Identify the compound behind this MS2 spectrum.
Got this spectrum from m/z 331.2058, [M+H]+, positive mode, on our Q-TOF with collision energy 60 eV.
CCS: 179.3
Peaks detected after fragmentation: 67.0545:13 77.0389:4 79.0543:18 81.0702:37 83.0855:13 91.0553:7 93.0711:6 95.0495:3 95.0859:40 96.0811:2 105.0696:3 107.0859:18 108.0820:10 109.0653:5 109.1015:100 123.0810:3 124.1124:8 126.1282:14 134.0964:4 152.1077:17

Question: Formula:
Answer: C16H30N2O3S
Question: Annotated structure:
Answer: CCC(CC)(CNC(=O)N1CC2CCCCC2C1)S(C)(=O)=O
